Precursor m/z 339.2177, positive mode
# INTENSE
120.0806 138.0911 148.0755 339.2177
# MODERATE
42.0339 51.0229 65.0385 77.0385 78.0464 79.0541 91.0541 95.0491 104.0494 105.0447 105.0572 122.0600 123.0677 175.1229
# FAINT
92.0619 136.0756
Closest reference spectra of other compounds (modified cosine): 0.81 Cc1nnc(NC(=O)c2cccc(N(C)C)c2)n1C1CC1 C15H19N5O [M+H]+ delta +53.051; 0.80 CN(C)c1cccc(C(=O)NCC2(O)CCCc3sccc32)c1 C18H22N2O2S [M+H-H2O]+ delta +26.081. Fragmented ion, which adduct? [M+H]+. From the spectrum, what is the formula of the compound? C20H26N4O. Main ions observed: 148.0755 C9H10NO+; 120.0806 C8H10N+; 77.0385 C6H5+. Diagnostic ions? 77.0385 = phenyl. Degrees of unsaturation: 10. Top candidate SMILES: CN(C)c1cccc(C(=O)NCC2CCN(c3ccccn3)CC2)c1. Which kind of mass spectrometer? Orbitrap ID-X, MSn scans merged into one pseudo-MS2. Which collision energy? stepped or merged NCE 20/40/45/60.
